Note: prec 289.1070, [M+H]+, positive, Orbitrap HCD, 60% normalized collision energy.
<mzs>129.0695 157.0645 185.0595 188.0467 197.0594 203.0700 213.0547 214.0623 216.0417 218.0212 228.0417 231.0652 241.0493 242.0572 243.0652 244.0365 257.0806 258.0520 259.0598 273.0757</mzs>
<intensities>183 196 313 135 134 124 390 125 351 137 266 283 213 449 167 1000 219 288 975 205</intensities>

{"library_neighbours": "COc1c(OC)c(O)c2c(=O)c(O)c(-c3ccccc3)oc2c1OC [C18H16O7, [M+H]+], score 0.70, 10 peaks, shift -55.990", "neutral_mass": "288.0998", "formula": "C16H16O5", "class": "Coumarins and derivatives / Pyranocoumarins", "smiles": "COc1c2c(c(OC)c3oc(=O)ccc13)OC(C)(C)C=C2", "name": "Racemosin"}
